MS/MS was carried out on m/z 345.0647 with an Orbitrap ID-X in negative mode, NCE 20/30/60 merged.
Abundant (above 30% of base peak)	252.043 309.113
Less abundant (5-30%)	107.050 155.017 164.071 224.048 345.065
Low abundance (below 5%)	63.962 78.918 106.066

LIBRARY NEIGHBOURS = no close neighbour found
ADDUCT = [M-H]-
CANDIDATE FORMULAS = C17H15ClN2O4 (-0.2 ppm), C11H18F3N2O3PS (-2.3 ppm), C18H10F4N2O (-2.7 ppm), C12H18ClF3N2O2S (-2.8 ppm), C11H24ClN2O2PS2 (+4.2 ppm); 55 CHNOPSFCl formulas within 5 ppm
FORMULA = C17H15ClN2O4
SMILES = Cc1ccc(OCC(=O)NN=Cc2cc3c(cc2Cl)OCO3)cc1
NAME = N'-[(6-chloro-1,3-benzodioxol-5-yl)methylene]-2-(4-methylphenoxy)acetohydrazide
